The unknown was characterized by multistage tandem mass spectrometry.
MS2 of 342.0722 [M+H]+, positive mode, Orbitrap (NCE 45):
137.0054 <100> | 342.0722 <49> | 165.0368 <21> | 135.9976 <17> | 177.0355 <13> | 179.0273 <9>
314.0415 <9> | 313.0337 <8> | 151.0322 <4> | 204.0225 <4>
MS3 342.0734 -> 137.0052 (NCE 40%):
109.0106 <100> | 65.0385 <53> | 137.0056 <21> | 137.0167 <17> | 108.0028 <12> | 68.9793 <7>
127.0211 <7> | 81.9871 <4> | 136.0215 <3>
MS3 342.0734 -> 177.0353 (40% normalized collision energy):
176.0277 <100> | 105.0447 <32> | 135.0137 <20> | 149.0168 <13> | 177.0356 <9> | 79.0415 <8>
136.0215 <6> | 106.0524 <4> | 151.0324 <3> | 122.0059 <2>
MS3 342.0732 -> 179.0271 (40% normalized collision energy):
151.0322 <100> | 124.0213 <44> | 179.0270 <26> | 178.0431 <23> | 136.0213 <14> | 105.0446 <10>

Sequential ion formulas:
C17H16N3OS2+ -(C10H11N3S)-> C7H5OS+
C17H16N3OS2+ -(C9H9OS)-> C8H7N3S+
FORMULA	C17H15N3OS2
SMILES	CCSc1ccc(C(=O)Nc2nc(-c3cccnc3)cs2)cc1
NAME	4-(ethylthio)-N-(4-(pyridin-3-yl)thiazol-2-yl)benzamide
